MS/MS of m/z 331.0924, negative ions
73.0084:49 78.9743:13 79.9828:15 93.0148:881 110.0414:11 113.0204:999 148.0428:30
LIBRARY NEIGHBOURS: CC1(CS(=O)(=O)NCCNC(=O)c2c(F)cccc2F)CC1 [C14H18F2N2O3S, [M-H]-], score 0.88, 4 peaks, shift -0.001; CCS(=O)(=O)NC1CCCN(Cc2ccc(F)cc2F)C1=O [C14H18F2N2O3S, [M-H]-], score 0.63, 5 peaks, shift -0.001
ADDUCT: [M-H]-
NEUTRAL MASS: 332.1006
FORMULA: C14H18F2N2O3S
RDBE: 6
SMILES: CC1CC(S(=O)(=O)NCCNC(=O)c2c(F)cccc2F)C1
NAME: 2,6-difluoro-N-[2-(3-methylcyclobutanesulfonamido)ethyl]benzamide
INSTRUMENT: Bruker timsTOF Pro 2
COLLISION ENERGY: 40 eV
CCS: 175.5
